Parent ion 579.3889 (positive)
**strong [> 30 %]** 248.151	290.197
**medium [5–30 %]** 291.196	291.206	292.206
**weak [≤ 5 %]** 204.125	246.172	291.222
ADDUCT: [2M+H]+
NEUTRAL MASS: 289.1903
FORMULA: C15H23N5O
PRECURSOR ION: C30H47N10O2+
FRAGMENTS: 290.197 C15H24N5O+, 248.151 C12H18N5O+
SMILES: n1(C(C)C)c(-c2ccc[nH]2)nnc1N1CCCOC(C)C1
INSTRUMENT: Bruker timsTOF Pro 2
COLLISION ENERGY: 40 eV
CCS: 246.0
